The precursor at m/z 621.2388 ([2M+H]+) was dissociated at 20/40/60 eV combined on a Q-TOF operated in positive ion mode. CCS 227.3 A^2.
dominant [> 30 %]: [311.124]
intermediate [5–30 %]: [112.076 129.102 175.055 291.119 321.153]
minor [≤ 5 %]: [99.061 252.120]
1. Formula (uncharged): C12H20F2N2O3S
2. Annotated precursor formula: C24H41F4N4O6S2+
3. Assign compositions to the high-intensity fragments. 129.102 C6H13N2O+, 112.076 C6H10NO+, 99.061 C6H8F+
4. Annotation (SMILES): CCN1CC(NS(=O)(=O)CC2CCCC2(F)F)CC1=O
